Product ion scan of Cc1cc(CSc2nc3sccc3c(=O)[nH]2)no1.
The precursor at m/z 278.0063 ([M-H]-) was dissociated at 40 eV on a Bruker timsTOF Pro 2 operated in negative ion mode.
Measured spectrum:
n         M/Z       rel. int.
=============================
1         82.029    9
2         90.022    3
3         149.989   7
4         150.997   7
5         182.969   100
Collision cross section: 160.9
